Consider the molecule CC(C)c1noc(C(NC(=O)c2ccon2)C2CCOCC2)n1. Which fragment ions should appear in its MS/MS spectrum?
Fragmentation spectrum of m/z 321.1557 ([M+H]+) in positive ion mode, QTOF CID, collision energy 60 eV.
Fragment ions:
#m/z | Intensity | annotation
110.060 | 34 | C6H8NO+
97.065 | 274 | C6H9O+
96.009 | 999 | C4H2NO2+
95.061 | 32 | C5H7N2+
94.066 | 40 | C6H8N+
92.049 | 22 | C6H6N+
82.066 | 44 | C5H8N+
81.045 | 26 | C4H5N2+
80.049 | 58 | 
79.055 | 170 | C6H7+
77.039 | 188 | C6H5+
69.070 | 69 | C5H9+
67.055 | 66 | C5H7+
Ion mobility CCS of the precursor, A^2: 174.5
